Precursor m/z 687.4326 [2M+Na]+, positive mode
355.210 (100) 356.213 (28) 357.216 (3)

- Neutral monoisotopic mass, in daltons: 332.2212
- Elemental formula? C18H28N4O2
- Which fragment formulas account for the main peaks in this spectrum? 355.210 C18H28N4NaO2+
- MS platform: Bruker timsTOF Pro 2
- Energy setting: 60 eV
- Collision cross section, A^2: 257.3
